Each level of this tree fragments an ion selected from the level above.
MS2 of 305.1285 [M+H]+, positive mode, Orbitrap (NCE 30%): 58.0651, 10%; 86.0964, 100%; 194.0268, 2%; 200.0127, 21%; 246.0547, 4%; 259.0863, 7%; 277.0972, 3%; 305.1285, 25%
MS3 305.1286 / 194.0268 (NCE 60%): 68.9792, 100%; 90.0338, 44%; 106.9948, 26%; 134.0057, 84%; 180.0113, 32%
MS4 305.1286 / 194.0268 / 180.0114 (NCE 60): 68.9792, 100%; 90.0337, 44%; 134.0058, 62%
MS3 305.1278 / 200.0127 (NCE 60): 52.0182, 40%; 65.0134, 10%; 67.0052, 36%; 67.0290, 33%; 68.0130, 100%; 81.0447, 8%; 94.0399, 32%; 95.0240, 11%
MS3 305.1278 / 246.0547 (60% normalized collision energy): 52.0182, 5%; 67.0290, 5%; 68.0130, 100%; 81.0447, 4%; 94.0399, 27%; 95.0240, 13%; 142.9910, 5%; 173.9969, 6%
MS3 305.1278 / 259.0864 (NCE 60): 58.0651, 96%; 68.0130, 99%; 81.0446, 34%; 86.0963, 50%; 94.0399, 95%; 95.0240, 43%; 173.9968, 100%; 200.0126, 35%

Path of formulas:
C11H21N4O4S+, minus C5H15NO gives C6H6N3O3S+
C11H21N4O4S+, minus C3H9N gives C8H12N3O4S+
C11H21N4O4S+, minus C2H6O gives C9H15N4O3S+
1. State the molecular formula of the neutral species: C11H20N4O4S
2. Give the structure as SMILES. CCOC(=O)c1cn[nH]c1S(=O)(=O)NCCN(C)CC
